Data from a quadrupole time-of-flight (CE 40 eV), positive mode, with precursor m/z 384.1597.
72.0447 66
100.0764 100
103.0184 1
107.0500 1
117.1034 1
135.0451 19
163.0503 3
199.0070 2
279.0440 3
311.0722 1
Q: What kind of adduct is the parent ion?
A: [M+H]+
Q: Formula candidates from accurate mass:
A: C14H26FN3O6S (-0.6 ppm), C17H25N3O5S (+2.4 ppm), C19H22N5O2P (+3.4 ppm), C17H22FN3O6 (+8.2 ppm); 90 CHNOPSFCl formulas within 10 ppm
Q: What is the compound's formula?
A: C17H25N3O5S
Q: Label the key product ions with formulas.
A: 135.0451 C8H7O2+, 100.0764 C5H10NO+, 72.0447 C3H6NO+
Q: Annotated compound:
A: methyl 3-{[4-(diethylcarbamoyl)piperazin-1-yl]sulfonyl}benzoate
Q: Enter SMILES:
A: C(=O)(N(CC)CC)N1CCN(S(=O)(=O)c2cccc(C(=O)OC)c2)CC1
